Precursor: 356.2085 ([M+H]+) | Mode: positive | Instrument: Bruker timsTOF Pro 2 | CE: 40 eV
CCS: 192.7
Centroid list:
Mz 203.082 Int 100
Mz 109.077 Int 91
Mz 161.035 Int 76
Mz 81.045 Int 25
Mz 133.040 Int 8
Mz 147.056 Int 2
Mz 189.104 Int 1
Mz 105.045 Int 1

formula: C19H25N5O2
smiles: CCN(Cc1cnn(CC)c1)C(=O)c1ccc2[nH]c(=O)n(C(C)C)c2c1
